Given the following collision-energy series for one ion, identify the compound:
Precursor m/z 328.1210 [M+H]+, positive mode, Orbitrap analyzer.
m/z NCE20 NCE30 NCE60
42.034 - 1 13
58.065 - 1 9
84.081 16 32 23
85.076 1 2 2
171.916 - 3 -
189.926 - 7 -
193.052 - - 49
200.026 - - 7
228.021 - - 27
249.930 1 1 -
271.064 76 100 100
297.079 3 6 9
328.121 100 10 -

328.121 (C18H19ClN3O+) is most intense at low collision energy but is overtaken by 271.064 (C15H12ClN2O+) at high collision energy.
fragments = 271.064 C15H12ClN2O+, 228.021 C13H7ClNO+, 193.052 C10H10ClN2+, 84.081 C5H10N+, 42.034 C2H4N+
formula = C18H18ClN3O
class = Benzoxazepines / Dibenzoxazepines
smiles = CN1CCN(C2=Nc3ccccc3Oc3ccc(Cl)cc32)CC1
name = loxapine
